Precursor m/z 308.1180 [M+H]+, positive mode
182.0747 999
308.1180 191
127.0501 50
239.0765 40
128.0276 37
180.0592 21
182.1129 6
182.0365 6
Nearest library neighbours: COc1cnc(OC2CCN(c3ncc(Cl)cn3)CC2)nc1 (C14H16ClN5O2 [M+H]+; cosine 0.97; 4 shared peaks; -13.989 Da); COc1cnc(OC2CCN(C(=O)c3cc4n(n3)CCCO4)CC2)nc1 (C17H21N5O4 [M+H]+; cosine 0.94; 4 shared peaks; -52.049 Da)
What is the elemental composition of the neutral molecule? C13H17N5O2S
Major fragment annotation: 182.0747 C8H12N3S+; 128.0276 C4H6N3S+; 127.0501 C5H7N2O2+
What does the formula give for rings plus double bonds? 8
Which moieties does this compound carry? methoxy, piperidine, pyrimidine
Candidate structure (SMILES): COc1cnc(OC2CCN(c3nc(C)ns3)CC2)nc1
Which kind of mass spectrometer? Orbitrap ID-X
Which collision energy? NCE 15%
